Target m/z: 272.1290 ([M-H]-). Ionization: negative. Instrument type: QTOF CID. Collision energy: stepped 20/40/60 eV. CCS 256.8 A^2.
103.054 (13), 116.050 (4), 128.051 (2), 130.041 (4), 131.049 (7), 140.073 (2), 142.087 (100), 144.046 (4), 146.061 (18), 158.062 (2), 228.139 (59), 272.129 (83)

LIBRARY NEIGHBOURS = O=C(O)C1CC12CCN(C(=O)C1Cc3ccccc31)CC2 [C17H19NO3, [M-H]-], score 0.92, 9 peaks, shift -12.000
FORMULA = C16H19NO3
RDBE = 8
SMILES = CC1CN(C(=O)C2Cc3ccccc32)CC1(C)C(=O)O
